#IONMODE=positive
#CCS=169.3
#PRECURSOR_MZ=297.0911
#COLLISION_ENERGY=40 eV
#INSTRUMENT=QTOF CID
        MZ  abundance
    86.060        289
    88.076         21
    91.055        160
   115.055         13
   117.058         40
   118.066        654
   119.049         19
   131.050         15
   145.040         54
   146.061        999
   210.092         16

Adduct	[M+H]+
Neutral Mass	296.0831
Candidate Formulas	C5H16Cl2F2N8 (-1.6 ppm), C13H16N2O4S (+2.5 ppm), C15H18Cl2N2 (-3.0 ppm), C19H11F3 (+8.6 ppm), C8H14F2N6O2S (-9.7 ppm); 48 CHNOPSFCl formulas within 10 ppm
Formula	C13H16N2O4S
Precursor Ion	C13H17N2O4S+
Fragments	146.061 C9H8NO+, 118.066 C8H8N+, 86.060 C4H8NO+
Name	7-(morpholine-4-sulfonyl)-1,2,3,4-tetrahydroisoquinolin-1-one
Smiles	O=C1NCCc2ccc(S(=O)(=O)N3CCOCC3)cc21
